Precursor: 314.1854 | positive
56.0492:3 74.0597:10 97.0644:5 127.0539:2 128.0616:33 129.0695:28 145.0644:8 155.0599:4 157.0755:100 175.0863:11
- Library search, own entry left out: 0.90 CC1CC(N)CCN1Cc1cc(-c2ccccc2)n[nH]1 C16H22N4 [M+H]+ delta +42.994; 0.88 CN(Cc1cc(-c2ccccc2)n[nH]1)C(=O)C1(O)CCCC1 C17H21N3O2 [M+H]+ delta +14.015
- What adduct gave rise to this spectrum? [M+H]+
- Possible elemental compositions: C15H27ClF3N (-0.9 ppm), C13H23F4N3O (+1.3 ppm), C8H21F2N9O2 (-1.6 ppm), C18H23N3O2 (-2.9 ppm), C16H22F3N3 (+4.9 ppm); 13 CHNOPSFCl formulas within 5 ppm
- Elemental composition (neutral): C18H23N3O2
- Connectivity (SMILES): c1ccc(-c2cc(CN3CCOC4(CCCOC4)C3)[nH]n2)cc1
- Instrument: Orbitrap ID-X
- CE: 60% (normalized)
